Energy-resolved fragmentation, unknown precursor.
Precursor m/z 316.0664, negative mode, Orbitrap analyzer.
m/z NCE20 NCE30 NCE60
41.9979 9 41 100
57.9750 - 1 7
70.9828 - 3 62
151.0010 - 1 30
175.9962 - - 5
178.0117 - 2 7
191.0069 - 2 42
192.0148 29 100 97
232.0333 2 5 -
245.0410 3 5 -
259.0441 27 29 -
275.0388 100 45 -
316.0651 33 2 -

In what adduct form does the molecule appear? [M-H]-. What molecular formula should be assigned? C14H12FN5OS. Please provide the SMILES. CC(=NNc1nc(-c2ccc(F)cc2)cs1)c1nonc1C. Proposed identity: N-[4-(4-Fluoro-phenyl)-3H-thiazol-2-ylidene]-N'-[1-(4-methyl-furazan-3-yl)-ethylidene]-hydrazine.
